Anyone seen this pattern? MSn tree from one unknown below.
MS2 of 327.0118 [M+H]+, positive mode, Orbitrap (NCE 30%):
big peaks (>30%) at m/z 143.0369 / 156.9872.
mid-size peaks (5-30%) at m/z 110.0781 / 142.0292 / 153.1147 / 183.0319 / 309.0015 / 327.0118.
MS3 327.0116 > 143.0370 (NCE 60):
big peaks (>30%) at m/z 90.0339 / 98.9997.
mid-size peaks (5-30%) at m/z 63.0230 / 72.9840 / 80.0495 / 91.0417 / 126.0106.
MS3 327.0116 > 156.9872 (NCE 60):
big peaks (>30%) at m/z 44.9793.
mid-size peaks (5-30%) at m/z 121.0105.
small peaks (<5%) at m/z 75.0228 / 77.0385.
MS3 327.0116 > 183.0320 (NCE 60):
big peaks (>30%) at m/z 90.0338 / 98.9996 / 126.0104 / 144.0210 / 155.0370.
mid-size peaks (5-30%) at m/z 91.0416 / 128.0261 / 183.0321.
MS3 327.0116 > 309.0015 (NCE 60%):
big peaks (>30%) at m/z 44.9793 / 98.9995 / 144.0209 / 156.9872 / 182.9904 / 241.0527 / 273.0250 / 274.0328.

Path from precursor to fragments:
C14H13Cl2N2OS+ -(C8H5ClOS)-> C6H8ClN2+
C14H13Cl2N2OS+ -(C7H7ClN2O)-> C7H6ClS+
C14H13Cl2N2OS+ -(C6H5ClS)-> C8H8ClN2O+
C14H13Cl2N2OS+ -(H2O)-> C14H11Cl2N2S+
1. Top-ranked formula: C14H12Cl2N2OS
2. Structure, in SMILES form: Cc1nc(NC(=O)CSc2ccc(Cl)cc2)ccc1Cl
